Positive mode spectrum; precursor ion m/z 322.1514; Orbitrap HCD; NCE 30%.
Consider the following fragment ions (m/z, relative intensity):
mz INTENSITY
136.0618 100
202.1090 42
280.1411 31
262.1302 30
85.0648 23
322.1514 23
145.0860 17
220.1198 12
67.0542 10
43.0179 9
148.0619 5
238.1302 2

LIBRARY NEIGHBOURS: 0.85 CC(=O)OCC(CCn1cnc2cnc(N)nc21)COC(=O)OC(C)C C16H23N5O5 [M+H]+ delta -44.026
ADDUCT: [M+H]+
CANDIDATE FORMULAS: C14H19N5O4 (+1.3 ppm), C15H15N9 (-2.9 ppm), C9H20ClN9O2 (+4.0 ppm); 16 CHNOPSFCl formulas within 5 ppm
FORMULA: C14H19N5O4
PRECURSOR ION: C14H20N5O4+
NAME: famciclovir
SMILES: CC(=O)OCC(CCn1cnc2cnc(N)nc21)COC(C)=O
